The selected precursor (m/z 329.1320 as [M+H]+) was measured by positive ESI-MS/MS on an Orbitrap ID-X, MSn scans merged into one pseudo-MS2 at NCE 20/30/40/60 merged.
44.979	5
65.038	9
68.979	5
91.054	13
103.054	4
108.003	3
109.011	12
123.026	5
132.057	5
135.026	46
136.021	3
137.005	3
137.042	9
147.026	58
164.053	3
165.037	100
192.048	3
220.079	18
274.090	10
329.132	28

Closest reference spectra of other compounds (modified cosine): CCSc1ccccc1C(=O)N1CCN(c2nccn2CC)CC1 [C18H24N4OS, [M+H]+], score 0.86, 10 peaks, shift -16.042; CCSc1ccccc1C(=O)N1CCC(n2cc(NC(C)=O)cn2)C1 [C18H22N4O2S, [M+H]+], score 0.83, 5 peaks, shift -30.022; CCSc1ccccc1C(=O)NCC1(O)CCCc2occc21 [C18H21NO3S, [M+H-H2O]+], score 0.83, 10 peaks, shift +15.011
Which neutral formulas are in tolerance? C18H20N2O2S (+0.5 ppm), C10H16N8O5 (+1.1 ppm), C17H22ClFO3 (+1.7 ppm), C10H24N4O4S2 (+2.5 ppm), C11H23ClFN4O2P (+4.9 ppm); 29 CHNOPSFCl formulas within 5 ppm
What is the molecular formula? C18H20N2O2S
Which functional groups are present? amide; thioether; benzene ring; pyridine
Assigned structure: CCSc1ccccc1C(=O)N1CC(Oc2ccnc(C)c2)C1
